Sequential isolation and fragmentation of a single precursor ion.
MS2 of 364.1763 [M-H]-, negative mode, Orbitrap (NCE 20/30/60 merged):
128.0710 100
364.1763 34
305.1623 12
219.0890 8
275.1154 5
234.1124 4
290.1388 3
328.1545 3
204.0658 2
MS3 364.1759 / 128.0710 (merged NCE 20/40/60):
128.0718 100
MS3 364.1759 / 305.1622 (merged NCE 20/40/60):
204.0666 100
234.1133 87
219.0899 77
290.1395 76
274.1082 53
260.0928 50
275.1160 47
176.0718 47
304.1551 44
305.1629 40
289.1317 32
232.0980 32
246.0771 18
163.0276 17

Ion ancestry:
C19H26NO6-, minus C13H16O4 gives C6H10NO2-
C19H26NO6-, minus C2H3O2 gives C17H23NO4-
Question: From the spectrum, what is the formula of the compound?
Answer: C19H27NO6
Question: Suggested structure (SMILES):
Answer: CCC(C(=O)N1CCCCC1C(=O)O)c1cc(OC)c(OC)c(OC)c1
